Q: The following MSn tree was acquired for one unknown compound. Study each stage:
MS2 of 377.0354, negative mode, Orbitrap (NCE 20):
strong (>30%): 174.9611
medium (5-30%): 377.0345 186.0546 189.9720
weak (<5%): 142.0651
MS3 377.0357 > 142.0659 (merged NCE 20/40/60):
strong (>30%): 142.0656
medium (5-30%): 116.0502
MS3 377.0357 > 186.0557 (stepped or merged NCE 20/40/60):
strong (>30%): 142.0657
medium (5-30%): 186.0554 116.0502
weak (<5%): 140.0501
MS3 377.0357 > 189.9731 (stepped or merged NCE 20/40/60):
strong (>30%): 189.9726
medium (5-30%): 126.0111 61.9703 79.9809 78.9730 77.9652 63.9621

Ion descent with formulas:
C17H14ClN2O4S- -(C7H6ClNO4S)-> C10H8N-
C17H14ClN2O4S- -(C6H6ClNO2S)-> C11H8NO2-
C17H14ClN2O4S- -(C11H9NO2)-> C6H5ClNO2S-
Q: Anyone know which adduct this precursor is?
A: [M-H]-
Q: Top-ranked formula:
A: C17H15ClN2O4S
Q: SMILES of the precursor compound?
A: O=C(O)C(Cc1c[nH]c2ccccc12)NS(=O)(=O)c1ccc(Cl)cc1
